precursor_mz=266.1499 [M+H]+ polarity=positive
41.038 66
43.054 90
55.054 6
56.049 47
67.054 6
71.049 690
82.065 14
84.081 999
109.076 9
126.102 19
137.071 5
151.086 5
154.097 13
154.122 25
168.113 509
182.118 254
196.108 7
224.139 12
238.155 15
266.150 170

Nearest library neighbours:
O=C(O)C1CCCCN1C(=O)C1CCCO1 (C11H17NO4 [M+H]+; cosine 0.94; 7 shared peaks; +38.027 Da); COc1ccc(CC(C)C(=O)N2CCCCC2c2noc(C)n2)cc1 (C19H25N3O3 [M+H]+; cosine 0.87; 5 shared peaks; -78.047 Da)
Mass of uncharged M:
265.1426
Candidate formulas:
C13H19N3O3 (-0.1 ppm), C11H21F2N3S (+0.7 ppm), C8H20ClN7O (+3.2 ppm), C7H20N7O2P (+3.8 ppm); 5 CHNOPSFCl formulas within 5 ppm
Provide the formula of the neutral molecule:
C13H19N3O3
IHD?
6
Which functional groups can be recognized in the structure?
amide, piperidine
What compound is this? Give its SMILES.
Cc1nc(C2CCCCN2C(=O)C2CCCO2)no1
Instrument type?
Orbitrap ID-X
Energy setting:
NCE 20/30/60 merged
